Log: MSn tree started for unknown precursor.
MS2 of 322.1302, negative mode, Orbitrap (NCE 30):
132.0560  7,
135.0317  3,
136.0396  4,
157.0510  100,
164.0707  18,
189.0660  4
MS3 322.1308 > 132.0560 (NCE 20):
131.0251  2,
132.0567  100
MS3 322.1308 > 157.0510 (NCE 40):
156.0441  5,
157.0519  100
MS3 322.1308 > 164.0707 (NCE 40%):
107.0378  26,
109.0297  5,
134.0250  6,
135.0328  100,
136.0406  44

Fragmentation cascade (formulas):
C17H16N5O2- -(C10H10N2O2)-> C7H6N3-
C17H16N5O2- -(C9H11NO2)-> C8H5N4-
1. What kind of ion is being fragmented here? [M-H]-
2. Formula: C17H17N5O2
3. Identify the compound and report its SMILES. CCOc1cc(C2N=C(N)Nc3nc4ccccc4n32)ccc1O
